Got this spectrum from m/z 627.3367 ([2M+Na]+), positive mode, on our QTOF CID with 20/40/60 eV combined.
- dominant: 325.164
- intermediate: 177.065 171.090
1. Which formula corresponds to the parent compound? C16H22N4O2
2. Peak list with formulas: 325.164 C16H22N4NaO2+, 177.065 C7H10N2NaO2+
3. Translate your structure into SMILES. O=C1NCCCCC1NC(=O)N(Cc1ccccn1)C1CC1
